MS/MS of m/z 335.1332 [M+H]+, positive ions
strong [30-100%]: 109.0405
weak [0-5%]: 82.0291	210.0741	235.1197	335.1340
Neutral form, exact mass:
334.1253
Which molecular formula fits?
C13H17F3N4O3
Sum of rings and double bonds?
6
Structure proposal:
C(F)(F)(F)COC(=O)N1CCC(NC(=O)c2cnn(C)c2)CC1
Which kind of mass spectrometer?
Bruker timsTOF Pro 2
CE:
stepped 20/40/60 eV
Collision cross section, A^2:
167.6
